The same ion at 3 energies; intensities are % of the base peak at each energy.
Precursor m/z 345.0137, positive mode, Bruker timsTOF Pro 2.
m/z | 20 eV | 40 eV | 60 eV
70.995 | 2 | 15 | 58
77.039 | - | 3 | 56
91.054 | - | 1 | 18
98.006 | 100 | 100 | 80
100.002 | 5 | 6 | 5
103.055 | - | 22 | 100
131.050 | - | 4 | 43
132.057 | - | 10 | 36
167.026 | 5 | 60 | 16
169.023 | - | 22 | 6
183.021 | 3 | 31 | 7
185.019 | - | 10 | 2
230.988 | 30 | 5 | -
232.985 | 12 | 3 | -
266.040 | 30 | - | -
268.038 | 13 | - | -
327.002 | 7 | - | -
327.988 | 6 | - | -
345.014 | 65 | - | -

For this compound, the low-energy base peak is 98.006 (C4H4NS+) and the high-energy base peak is 103.055 (C8H7+).
1. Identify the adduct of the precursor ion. [M+H]+
2. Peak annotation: 230.988 C9H8ClO3S+, 167.026 C9H8ClO+, 131.050 C9H7O+, 103.055 C8H7+, 98.006 C4H4NS+, 91.054 C7H7+, 77.039 C6H5+
3. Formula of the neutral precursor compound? C13H13ClN2O3S2
4. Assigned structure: CC1Cc2cc(S(=O)(=O)NCc3cscn3)cc(Cl)c2O1
5. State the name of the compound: 7-chloro-2-methyl-N-[(1,3-thiazol-4-yl)methyl]-2,3-dihydro-1-benzofuran-5-sulfonamide
